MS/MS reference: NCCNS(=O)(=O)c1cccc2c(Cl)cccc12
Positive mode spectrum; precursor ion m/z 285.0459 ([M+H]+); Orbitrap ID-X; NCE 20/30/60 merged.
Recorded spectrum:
189.0216 999
179.0261 987
268.0197 565
44.0495 562
224.9775 478
285.0466 468
123.0223 296
161.0156 257
208.9826 233
177.0105 214
126.0464 204
174.0137 150
149.0153 104
143.0492 100
144.0570 76
59.0604 46
